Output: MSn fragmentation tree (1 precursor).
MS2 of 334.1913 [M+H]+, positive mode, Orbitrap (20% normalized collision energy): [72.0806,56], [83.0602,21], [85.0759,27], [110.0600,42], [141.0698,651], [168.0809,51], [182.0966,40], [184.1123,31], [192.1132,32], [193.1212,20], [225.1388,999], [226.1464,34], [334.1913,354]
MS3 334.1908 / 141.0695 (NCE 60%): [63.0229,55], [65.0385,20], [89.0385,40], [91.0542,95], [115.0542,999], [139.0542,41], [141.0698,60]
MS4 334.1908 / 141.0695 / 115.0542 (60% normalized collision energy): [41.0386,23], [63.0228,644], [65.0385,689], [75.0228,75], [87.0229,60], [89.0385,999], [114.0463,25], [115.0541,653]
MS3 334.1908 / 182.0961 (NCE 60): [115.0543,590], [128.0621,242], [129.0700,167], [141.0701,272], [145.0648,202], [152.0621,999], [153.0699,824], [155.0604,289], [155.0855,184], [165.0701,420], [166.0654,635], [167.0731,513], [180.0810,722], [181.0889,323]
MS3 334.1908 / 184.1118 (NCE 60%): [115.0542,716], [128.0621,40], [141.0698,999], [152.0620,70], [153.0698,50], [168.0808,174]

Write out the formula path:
C21H24N3O+, minus C10H15N3O gives C11H9+, minus C2H2 gives C9H7+
C21H24N3O+, minus C8H12N2O gives C13H12N+
C21H24N3O+, minus C8H10N2O gives C13H14N+
Suggest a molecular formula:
C21H23N3O
SMILES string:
CC(=NN1CCN(Cc2cccc3ccccc23)CC1)c1ccco1
